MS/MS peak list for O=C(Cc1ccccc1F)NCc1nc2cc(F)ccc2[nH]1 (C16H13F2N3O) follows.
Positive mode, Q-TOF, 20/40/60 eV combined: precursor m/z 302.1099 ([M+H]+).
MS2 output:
{302.111, 36%}
{166.078, 28%}
{149.052, 100%}
{122.041, 10%}
{109.045, 44%}
{95.029, 5%}
{83.029, 5%}
CCS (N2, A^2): 168.9
